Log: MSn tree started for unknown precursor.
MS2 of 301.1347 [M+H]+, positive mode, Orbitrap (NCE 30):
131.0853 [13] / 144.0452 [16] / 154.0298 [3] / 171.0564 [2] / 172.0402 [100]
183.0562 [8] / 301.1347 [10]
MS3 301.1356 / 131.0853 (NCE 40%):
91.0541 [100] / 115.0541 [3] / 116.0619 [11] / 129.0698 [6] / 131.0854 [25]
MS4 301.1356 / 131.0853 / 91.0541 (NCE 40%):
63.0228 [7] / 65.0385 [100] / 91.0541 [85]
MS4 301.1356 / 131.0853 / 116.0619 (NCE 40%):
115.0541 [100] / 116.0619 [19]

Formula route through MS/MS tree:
C17H18FN2O2+, minus C7H7FN2O2 gives C10H11+, minus C3H4 gives C7H7+
C17H18FN2O2+, minus C7H7FN2O2 gives C10H11+, minus CH3 gives C9H8+
{"formula": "C17H17FN2O2", "smiles": "COc1cnc(C(=O)N2CCC(c3ccccc3)C2)c(F)c1"}
